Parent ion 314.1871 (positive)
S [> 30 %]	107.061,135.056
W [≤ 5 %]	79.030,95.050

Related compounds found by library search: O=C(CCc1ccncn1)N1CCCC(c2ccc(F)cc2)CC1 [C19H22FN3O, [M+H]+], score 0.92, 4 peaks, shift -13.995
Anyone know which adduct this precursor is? [M+H]+
What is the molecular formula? C18H23N3O2
Fragment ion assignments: 135.056 C7H7N2O+; 107.061 C6H7N2+
Canonical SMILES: Cc1ccc(C2CC(C)CCN2C(=O)CCc2cnccn2)o1
Instrument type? Bruker timsTOF Pro 2
CE: 40 eV
Collision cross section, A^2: 177.5
